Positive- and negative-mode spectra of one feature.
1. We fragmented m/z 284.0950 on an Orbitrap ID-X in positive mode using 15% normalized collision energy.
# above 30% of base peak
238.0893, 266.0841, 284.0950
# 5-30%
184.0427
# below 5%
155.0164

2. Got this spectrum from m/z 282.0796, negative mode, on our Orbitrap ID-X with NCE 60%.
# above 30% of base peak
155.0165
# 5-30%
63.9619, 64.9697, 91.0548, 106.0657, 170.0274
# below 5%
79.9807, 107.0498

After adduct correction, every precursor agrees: 283.0877 from 284.0950 as [M+H]+; 283.0869 from 282.0796 as [M-H]-.
Question: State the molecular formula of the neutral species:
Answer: C13H17NO4S
Question: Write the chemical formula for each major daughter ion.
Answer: from the [M-H]- precursor, 170.0274 C7H8NO2S-, 155.0165 C7H7O2S-, 91.0548 C7H7-, 64.9697 HO2S-, 63.9619 O2S-
Question: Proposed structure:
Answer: Cc1ccc(S(=O)(=O)N2CCCC(C(=O)O)C2)cc1
